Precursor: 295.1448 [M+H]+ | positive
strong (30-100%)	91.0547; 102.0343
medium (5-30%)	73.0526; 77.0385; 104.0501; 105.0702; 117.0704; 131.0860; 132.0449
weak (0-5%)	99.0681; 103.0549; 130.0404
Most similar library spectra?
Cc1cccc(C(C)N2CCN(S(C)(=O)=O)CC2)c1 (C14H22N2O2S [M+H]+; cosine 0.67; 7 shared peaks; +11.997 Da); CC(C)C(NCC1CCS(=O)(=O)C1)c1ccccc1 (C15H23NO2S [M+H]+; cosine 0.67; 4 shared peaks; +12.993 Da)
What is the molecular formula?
C18H18N2O2
Main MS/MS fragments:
132.0449 C8H6NO+; 117.0704 C9H9+; 105.0702 C8H9+; 102.0343 C7H4N+; 91.0547 C7H7+
Canonical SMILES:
c1cc(C#N)cc(OCC(=O)NCCCc2ccccc2)c1
Which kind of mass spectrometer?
Bruker timsTOF Pro 2
Which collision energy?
40 eV
CCS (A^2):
171.8
